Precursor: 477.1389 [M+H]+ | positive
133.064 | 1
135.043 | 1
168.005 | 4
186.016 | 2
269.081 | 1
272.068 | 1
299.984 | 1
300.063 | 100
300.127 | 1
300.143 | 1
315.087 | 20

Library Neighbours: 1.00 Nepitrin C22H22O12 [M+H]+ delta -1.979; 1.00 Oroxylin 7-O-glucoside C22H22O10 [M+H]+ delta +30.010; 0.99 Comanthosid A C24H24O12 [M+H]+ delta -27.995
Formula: C23H24O11
Np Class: Shikimates and Phenylpropanoids; Flavonoids
Smiles: COc1ccc(-c2cc(=O)c3c(O)c(OC)c(OC4OC(CO)C(O)C(O)C4O)cc3o2)cc1
Name: linaroside
Reported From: Linaria sessilis, Linaria kokanica, Lantana camara, among others
Instrument: Orbitrap ID-X
Collision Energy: 60% (normalized)
